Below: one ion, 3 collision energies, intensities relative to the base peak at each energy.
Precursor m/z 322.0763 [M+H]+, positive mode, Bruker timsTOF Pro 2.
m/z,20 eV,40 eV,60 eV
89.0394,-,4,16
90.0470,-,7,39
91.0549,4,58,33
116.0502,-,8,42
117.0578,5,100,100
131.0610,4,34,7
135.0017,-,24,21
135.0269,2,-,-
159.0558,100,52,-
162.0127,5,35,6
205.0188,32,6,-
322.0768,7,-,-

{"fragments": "162.0127 C7H4N3S+; 159.0558 C9H7N2O+; 131.0610 C8H7N2+; 91.0549 C7H7+; 90.0470 C7H6+; 89.0394 C7H5+", "formula": "C16H11N5OS", "smiles": "n1nc(-c2ccc(C)cc2)oc1Sc1ccc2nccnc2n1"}
